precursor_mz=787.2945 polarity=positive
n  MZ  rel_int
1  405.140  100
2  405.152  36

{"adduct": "[2M+Na]+", "formula": "C21H22N2O5", "instrument": "Bruker timsTOF Pro 2", "collision_energy": "60 eV", "ccs": "257.6"}
